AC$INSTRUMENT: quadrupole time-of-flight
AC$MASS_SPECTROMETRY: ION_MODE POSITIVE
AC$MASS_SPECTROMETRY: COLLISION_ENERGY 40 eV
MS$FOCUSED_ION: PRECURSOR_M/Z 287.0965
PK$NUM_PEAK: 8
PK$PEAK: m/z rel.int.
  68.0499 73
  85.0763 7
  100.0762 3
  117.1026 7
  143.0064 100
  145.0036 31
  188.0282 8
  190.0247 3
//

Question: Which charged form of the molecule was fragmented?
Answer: [M+H]+
Question: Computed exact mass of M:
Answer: 286.0884
Question: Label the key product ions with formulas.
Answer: 188.0282 C8H8ClFNO+, 143.0064 C7H5ClF+, 117.1026 C5H13N2O+, 100.0762 C5H10NO+, 85.0763 C4H9N2+, 68.0499 C4H6N+
Question: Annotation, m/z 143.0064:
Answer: C7H5ClF+
Question: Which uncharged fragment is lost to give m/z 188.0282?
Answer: C5H9NO
Question: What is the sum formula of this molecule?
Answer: C13H16ClFN2O2
Question: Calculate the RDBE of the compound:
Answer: 6
Question: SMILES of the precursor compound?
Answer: COC1CNCC1NC(=O)Cc1ccc(F)cc1Cl
Question: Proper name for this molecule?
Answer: 2-(2-chloro-4-fluorophenyl)-N-(4-methoxypyrrolidin-3-yl)acetamide
